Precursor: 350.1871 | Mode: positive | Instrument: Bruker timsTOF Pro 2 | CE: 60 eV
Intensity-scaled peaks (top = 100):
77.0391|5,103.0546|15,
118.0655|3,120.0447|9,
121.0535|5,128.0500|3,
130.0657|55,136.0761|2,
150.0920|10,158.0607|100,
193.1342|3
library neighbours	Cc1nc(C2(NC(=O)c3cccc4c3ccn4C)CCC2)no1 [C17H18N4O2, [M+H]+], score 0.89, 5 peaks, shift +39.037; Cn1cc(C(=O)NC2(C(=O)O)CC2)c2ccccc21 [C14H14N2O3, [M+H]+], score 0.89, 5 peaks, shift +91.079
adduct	[M+H]+
formula	C21H23N3O2
fragments	158.0607 C10H8NO+; 150.0920 C9H12NO+; 130.0657 C9H8N+; 128.0500 C9H6N+; 121.0535 C7H7NO+; 120.0447 C7H6NO+; 103.0546 C8H7+; 77.0391 C6H5+
smiles	COc1ccccc1N1CCN(C(=O)c2c(C)[nH]c3ccccc23)CC1
